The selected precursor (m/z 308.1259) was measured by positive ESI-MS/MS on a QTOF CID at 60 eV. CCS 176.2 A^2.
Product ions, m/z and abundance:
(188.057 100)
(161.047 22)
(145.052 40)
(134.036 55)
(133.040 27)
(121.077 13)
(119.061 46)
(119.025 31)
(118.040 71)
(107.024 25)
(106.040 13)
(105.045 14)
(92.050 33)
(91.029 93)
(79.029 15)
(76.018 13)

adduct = [M+H]+
candidate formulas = C15H13N7O (+1.5 ppm), C9H20F3N3O3S (+2.9 ppm), C15H21N3S2 (+3.0 ppm); 38 CHNOPSFCl formulas within 10 ppm
formula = C15H13N7O
precursor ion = C15H14N7O+
smiles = O=C(Nc1ccc(-n2cncn2)cn1)c1ccnc(C2CC2)n1
